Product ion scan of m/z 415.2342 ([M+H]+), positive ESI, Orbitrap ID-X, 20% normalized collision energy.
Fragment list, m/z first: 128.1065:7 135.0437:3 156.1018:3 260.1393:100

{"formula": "C22H30N4O4", "rdbe": "10", "groups": "amide, methoxy, benzene ring, piperidine", "smiles": "C(C)C(C)C(NC(C)=O)C(=O)N1CCC(c2noc(-c3ccccc3OC)n2)CC1"}
